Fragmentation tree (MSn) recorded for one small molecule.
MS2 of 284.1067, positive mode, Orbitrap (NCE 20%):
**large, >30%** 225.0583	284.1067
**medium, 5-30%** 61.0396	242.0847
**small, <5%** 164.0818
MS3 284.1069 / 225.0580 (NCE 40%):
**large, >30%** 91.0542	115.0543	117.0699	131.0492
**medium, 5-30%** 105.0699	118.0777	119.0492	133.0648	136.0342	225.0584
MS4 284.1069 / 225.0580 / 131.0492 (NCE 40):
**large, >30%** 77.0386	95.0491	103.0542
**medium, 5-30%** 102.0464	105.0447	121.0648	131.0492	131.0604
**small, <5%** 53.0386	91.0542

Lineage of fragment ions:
C12H18N3O3S+, minus CH5N3 gives C11H13O3S+
Ion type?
[M+H]+
What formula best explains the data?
C12H17N3O3S
What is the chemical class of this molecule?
Lipids and lipid-like molecules > Prenol lipids > Monoterpenoids
Canonical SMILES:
CC(C)c1ccc(C(=O)N=C(N)N)cc1S(C)(=O)=O
